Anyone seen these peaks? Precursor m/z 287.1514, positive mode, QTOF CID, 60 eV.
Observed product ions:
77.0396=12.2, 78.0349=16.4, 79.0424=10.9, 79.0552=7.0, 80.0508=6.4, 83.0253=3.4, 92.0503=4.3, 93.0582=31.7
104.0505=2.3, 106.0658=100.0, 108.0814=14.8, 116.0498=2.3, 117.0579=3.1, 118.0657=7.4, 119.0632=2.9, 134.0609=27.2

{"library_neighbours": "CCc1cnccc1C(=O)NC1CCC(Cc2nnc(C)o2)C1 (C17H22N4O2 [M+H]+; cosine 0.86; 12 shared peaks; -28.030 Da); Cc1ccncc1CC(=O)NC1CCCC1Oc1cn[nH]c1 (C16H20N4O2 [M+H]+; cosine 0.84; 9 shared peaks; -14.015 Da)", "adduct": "[M+H]+", "candidate_formulas": "C14H23ClN2O2 (-2.4 ppm), C9H20F2N4O4 (-4.0 ppm), C15H18N4O2 (+4.0 ppm), C12H24F2O3S (+9.4 ppm); 23 CHNOPSFCl formulas within 10 ppm", "formula": "C15H18N4O2", "fragments": "134.0609 C8H8NO+; 106.0658 C7H8N+; 93.0582 C6H7N+", "smiles": "CCc1cnccc1C(=O)N1CCC(c2nc(C)no2)C1"}
